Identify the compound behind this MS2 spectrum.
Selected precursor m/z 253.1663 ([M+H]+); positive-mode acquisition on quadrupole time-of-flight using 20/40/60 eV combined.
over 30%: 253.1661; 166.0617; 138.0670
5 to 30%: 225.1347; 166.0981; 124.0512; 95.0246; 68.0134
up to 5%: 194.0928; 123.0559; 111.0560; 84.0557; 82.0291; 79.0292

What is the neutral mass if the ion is [M+H]+? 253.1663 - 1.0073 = 252.1590 Da.
Tolerance 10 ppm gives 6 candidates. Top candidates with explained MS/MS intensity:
C12H20N4O2 +1.6 ppm, 100%
C9H21FN4O3 -3.0 ppm, 0%
C7H21ClN8 +5.0 ppm, 75%
C10H25N2O3P -5.0 ppm, 0%
C11H24O6 +6.9 ppm, 4%
The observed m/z 111.0560 matches C5H7N2O+, which is contained in C12H20N4O2 and absent from C7H21ClN8.
The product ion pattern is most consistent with C12H20N4O2 (mass error +1.6 ppm, RDBE 5).
Key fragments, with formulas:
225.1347 C10H17N4O2+, loss of ethylene (C2H4)
194.0928 C9H12N3O2+, loss of C3H9N
166.0981 C8H12N3O+, loss of C4H9NO
166.0617 C7H8N3O2+, loss of C5H13N
138.0670 C6H8N3O+, loss of C6H13NO
124.0512 C5H6N3O+, loss of C7H15NO
95.0246 C4H3N2O+, loss of C8H18N2O
82.0291 C4H4NO+, loss of C8H17N3O
68.0134 C3H2NO+, loss of C9H19N3O
Formula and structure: C12H20N4O2; CCOc1cc(N(C)CC(=O)NC(C)C)ncn1
